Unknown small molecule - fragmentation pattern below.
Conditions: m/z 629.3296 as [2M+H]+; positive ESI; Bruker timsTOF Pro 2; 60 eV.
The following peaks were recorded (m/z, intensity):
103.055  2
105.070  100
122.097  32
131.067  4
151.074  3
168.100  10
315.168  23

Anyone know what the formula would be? C16H21F3N2O. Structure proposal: FC(F)(F)C1CCCC(NC(=O)NCCc2ccccc2)C1.
